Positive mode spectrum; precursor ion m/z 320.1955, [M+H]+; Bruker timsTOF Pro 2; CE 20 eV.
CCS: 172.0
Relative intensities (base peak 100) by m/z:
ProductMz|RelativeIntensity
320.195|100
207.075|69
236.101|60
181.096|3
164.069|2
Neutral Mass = 319.1871
Precursor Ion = C15H25F3N3O+
Formula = C15H24F3N3O
Groups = secondary amine, urea, piperidine, pyrrolidine, trifluoromethyl
Smiles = CC1(C)CN(C(=O)NCC23CNCC2(C(F)(F)F)C3)C1(C)C
